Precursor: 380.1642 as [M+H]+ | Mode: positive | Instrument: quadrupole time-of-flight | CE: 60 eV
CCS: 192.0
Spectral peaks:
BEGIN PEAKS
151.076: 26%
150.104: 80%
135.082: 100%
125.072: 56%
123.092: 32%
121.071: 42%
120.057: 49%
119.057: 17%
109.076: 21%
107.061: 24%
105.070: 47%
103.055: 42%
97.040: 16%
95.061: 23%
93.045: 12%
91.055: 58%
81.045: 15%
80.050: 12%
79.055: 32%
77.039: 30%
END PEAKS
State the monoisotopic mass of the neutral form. 379.1566. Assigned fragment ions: 150.104 C8H12N3+; 135.082 C9H11O+; 125.072 C6H9N2O+; 123.092 C7H11N2+; 120.057 C6H6N3+; 105.070 C8H9+; 103.055 C8H7+; 91.055 C7H7+. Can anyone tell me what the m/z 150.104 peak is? C8H12N3+. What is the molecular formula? C18H25N3O4S. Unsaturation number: 8. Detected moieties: methoxy, sulfonamide, benzene ring, morpholine, pyrazole. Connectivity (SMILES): C1(c2cnn(CC)c2)CN(S(=O)(=O)c2cc(C)c(OC)cc2C)CCO1.
